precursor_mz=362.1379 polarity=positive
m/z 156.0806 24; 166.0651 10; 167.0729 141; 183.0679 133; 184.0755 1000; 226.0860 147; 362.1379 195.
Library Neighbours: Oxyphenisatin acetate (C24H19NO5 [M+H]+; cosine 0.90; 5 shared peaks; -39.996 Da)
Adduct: [M+H]+
Neutral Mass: 361.1314
Candidate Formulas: C9H22Cl2FN9O (-0.6 ppm), C13H29FNO3PS2 (-1.2 ppm), C22H19NO4 (-2.2 ppm); 43 CHNOPSFCl formulas within 5 ppm
Formula: C22H19NO4
Class: Benzene and substituted derivatives / Diphenylmethanes
Name: bisacodyl
Smiles: CC(=O)Oc1ccc(C(c2ccc(OC(C)=O)cc2)c2ccccn2)cc1
Instrument: Orbitrap ID-X
Collision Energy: merged NCE 20/30/60
